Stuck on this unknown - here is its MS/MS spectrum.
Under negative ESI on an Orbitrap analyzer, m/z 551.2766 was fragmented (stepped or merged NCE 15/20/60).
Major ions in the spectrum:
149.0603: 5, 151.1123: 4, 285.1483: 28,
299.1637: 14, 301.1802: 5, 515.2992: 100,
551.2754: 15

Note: [M+Cl]- assumed; M = 551.2766 - 34.9694 = 516.3072 Da.
Entry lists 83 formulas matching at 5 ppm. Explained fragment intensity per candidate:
C19H37F5N10O 0.0 ppm, 100%
C27H36N10O -0.3 ppm, 100%
C30H44O7 -2.9 ppm, 100%
Tie-break: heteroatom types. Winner C30H44O7 (-2.9 ppm, RDBE 9); runner-up C27H36N10O needs more element kinds.
Candidate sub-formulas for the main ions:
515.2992 C30H43O7-, loss of hydrogen chloride (ClH)
301.1802 C19H25O3-, loss of C11H19ClO4
151.1123 C10H15O-, loss of C20H29ClO6
149.0603 C9H9O2-, loss of C21H35ClO5
Natural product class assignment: Terpenoids; Triterpenoids
Identified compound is Ganoderic acid A; C30H44O7; CC(CC(=O)CC(C)C1CC(O)C2(C)C3=C(C(=O)CC12C)C1(C)CCC(=O)C(C)(C)C1CC3O)C(=O)O
